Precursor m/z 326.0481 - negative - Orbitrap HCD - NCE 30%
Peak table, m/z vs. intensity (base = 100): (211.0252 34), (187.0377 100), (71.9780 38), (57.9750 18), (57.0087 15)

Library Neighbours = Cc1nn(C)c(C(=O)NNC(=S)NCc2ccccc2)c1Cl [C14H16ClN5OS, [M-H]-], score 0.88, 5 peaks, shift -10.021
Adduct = [M-H]-
Formula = C12H14ClN5O2S
Fragments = 57.0087 CHN2O-
Groups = amide, furan, pyrazole, aryl chloride
Smiles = Cc1c(Cl)c(C(=O)NNC(=S)NCc2ccco2)nn1C
